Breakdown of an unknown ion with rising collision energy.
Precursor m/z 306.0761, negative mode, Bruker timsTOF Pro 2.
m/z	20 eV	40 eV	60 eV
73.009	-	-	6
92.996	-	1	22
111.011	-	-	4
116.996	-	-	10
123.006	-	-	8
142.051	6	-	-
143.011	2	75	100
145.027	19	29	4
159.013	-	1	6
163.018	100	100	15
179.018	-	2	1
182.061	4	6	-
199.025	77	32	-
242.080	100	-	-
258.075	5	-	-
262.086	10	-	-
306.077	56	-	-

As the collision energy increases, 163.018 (C7H3F4-) gives way to 143.011 (C7H2F3-) as the dominant ion.
Question: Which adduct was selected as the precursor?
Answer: [M-H]-
Question: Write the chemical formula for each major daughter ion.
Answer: 242.080 C12H11F3NO-; 199.025 C9H4F3NO-; 163.018 C7H3F4-; 145.027 C7H4F3-; 143.011 C7H2F3-
Question: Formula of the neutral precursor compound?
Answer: C13H13F4NO3
Question: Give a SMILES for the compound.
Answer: CC(C)C(NC(=O)c1cccc(C(F)(F)F)c1F)C(=O)O
